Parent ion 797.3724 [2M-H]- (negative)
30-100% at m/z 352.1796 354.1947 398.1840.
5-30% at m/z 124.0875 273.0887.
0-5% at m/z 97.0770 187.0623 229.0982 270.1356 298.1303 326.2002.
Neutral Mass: 399.1907
Formula: C20H25N5O4
Smiles: CC(C)(C)n1cnc(C(=O)Nc2cccc(C(=O)N3CCCCC3C(=O)O)c2)n1
Instrument: Bruker timsTOF Pro 2
Collision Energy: 60 eV
Ccs: 278.3
